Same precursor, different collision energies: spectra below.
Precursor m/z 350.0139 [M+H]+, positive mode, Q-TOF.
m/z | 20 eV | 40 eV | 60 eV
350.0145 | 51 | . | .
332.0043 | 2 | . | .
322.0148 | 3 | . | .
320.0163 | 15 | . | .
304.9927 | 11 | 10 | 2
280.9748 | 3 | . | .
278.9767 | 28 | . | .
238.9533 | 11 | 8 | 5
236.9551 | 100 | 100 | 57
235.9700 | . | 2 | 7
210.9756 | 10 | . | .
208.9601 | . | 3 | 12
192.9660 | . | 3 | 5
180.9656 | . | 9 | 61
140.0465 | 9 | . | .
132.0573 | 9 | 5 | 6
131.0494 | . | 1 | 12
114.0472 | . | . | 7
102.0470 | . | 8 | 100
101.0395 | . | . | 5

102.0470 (C8H6+) becomes the base peak at high energy, while 236.9551 (C10H6BrO2+) holds that role at low energy.
fragments	236.9551 C10H6BrO2+; 208.9601 C9H6BrO+; 180.9656 C8H6Br+; 131.0494 C9H7O+; 102.0470 C8H6+
formula	C14H12BrN3O3
smiles	CCc1nonc1NC(=O)c1oc2ccc(Br)cc2c1C
